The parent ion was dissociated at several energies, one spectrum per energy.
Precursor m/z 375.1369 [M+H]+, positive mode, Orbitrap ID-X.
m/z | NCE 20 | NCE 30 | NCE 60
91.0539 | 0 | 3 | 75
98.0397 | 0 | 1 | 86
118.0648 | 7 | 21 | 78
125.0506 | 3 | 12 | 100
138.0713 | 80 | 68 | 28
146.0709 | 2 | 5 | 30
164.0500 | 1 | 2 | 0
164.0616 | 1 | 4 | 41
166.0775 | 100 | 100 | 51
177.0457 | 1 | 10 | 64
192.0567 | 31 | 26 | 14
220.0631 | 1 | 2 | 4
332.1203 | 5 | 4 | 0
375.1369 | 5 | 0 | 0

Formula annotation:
C17H16F2N6O2
What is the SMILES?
N(C(=O)NCC(O)c1ccc(F)cc1)c1ccc(F)c(-n2nnnc2C)c1
